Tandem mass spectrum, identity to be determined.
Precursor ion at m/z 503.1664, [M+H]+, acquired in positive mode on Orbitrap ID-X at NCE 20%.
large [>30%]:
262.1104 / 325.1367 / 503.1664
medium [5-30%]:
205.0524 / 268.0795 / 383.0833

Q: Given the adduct [M+H]+, what is the neutral mass? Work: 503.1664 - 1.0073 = 502.1591 Da.
Candidates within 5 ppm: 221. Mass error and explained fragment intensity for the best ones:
C19H23N10O5P +0.1 ppm, 100%
C20H23ClN10O4 -0.2 ppm, 100%
C27H27N4O2PS -0.2 ppm, 100%
C28H27ClN4OS -0.6 ppm, 100%
C24H26N2O10 +0.8 ppm, 100%
Coverage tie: C28H27ClN4OS and C24H26N2O10. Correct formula C28H27ClN4OS, mass error -0.6 ppm, RDBE 17.
Sub-formulas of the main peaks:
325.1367 C19H21N2OS+, loss of C9H7ClN2
268.0795 C16H14NOS+, loss of C12H14ClN3
262.1104 C14H17ClN3+, loss of C14H11NOS
205.0524 C11H10ClN2+, loss of C17H18N2OS
Cleavage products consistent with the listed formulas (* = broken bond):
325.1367 *CCN(C)CCNc1ccc(C)c2sc3ccccc3c(=O)c12
268.0795 *CCNc1ccc(C)c2sc3ccccc3c(=O)c12
262.1104 *CCN(C)CCNc1ccnc2cc(Cl)ccc12
205.0524 *CCNc1ccnc2cc(Cl)ccc12
Taken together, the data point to c1cc(Cl)cc2nccc(NCCN(C)CCNc3ccc(C)c4sc5ccccc5c(=O)c34)c12 (C28H27ClN4OS).
